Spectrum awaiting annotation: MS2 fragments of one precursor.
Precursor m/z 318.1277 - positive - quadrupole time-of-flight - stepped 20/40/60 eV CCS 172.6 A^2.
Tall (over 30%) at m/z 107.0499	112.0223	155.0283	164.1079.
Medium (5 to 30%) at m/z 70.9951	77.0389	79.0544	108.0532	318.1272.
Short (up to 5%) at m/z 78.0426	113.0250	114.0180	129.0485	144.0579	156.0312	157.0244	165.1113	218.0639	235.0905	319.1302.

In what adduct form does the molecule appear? [M+H]+. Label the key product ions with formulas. 164.1079 C10H14NO+, 112.0223 C5H6NS+, 107.0499 C7H7O+. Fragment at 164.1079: C10H14NO+. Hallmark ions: 77.0389 = phenyl. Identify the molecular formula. C16H19N3O2S. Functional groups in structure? phenol; urea; benzene ring; thiazole. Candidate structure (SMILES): Cc1nc(CNC(=O)N(Cc2cccc(O)c2)C2CC2)cs1. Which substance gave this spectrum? 1-cyclopropyl-1-[(3-hydroxyphenyl)methyl]-3-[(2-methyl-1,3-thiazol-4-yl)methyl]urea.
